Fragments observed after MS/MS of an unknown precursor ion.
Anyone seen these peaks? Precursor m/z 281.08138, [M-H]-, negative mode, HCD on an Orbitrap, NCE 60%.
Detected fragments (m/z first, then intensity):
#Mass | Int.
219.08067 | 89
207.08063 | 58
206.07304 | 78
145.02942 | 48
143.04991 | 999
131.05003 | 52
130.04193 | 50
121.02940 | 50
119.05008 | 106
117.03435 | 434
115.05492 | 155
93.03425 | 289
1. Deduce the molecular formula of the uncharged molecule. C17H14O4
2. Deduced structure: O=C1OC(c2ccc(O)cc2)C(O)=C1Cc1ccccc1
